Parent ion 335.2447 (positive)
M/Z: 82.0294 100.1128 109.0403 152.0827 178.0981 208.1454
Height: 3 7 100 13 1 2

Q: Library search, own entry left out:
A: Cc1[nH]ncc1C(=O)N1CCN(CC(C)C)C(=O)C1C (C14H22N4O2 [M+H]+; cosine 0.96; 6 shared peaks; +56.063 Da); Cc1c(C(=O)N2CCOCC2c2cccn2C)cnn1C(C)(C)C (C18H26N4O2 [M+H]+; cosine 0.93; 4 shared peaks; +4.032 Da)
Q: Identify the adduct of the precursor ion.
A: [M+H]+
Q: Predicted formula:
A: C18H30N4O2
Q: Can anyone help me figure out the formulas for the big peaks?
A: 152.0827 C7H10N3O+, 109.0403 C5H5N2O+, 100.1128 C6H14N+
Q: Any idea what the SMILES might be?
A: n1c(C)c(C(=O)N2CCN(CC(C)C)C(=O)C2C)cn1C(C)(C)C
Q: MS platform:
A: Bruker timsTOF Pro 2
Q: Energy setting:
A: 60 eV
Q: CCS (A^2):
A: 188.4
